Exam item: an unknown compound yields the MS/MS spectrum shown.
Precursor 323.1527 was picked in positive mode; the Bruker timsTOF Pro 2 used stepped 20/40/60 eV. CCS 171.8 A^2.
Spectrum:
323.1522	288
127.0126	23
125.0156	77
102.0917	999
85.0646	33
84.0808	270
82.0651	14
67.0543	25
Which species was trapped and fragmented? [M+H]+. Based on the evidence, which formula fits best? C17H23ClN2O2. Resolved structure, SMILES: O=C(NC1CCC(c2cccc(Cl)c2)C1)N1CCCC1CO. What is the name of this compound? (2R)-N-[3-(3-chlorophenyl)cyclopentyl]-2-(hydroxymethyl)pyrrolidine-1-carboxamide.
